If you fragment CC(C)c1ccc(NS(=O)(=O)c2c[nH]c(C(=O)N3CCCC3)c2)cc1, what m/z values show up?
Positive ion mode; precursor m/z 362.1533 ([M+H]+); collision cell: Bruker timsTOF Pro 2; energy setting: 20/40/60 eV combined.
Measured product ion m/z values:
- above 30% of base peak: 120.081 [C8H10N+], 164.095 [C9H12N2O+], 165.102 [C9H13N2O+], 227.049, 362.154 [C18H24N3O3S+]
- 5-30%: 70.065 [C4H8N+], 72.081 [C4H10N+], 91.054 [C7H7+], 94.029 [C5H4NO+], 98.060 [C5H8NO+], 107.086 [C8H11+], 119.073 [C8H9N+], 134.097 [C9H12N+], 135.103, 179.082, 320.106 [C15H18N3O3S+]
